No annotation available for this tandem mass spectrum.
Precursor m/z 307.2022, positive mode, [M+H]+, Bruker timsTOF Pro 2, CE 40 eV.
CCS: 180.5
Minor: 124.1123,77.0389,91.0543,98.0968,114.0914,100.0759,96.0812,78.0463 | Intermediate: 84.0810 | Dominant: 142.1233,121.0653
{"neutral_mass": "306.1943", "fragments": "142.1233 C8H16NO+; 121.0653 C8H9O+; 84.0810 C5H10N+", "formula": "C17H26N2O3", "groups": "amide, methoxy, tertiary amine, benzene ring, morpholine", "smiles": "COc1ccc(CNC(=O)C(C)N2CC(C)OC(C)C2)cc1"}
